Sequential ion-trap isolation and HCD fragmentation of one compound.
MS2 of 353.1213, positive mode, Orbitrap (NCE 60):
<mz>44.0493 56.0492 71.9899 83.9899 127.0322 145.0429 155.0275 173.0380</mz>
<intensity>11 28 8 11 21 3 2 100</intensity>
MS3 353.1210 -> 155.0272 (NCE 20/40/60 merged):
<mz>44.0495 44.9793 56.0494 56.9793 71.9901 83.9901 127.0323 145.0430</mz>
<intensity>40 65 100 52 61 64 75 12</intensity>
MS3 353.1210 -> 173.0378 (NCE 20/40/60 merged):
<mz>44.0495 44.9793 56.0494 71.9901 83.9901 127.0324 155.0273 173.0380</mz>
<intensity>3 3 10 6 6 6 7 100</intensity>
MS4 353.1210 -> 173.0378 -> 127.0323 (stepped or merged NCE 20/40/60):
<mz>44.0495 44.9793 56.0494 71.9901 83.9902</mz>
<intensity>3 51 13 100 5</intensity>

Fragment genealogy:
C14H21N6OS2+ -(C8H14N4S)-> C6H7N2OS+
Adduct: [M+H]+
Formula: C14H20N6OS2
Smiles: C1CN(C(=O)c2csc(NCC)n2)CCN1c1nc(CC)ns1
